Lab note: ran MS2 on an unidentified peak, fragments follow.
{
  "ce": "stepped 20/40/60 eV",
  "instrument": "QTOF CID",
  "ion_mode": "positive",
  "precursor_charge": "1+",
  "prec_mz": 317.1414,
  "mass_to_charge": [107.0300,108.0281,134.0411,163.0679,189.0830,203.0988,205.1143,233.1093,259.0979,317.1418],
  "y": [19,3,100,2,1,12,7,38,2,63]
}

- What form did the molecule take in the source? [M+H]+
- Deduce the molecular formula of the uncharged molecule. C16H17FN4O2
- Which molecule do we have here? 4-fluoro-3-{[(2R,6R)-2-methyl-6-(3-methyl-1,2,4-oxadiazol-5-yl)morpholin-4-yl]methyl}benzonitrile
- Structure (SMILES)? Cc1noc(C2CN(Cc3cc(C#N)ccc3F)CC(C)O2)n1
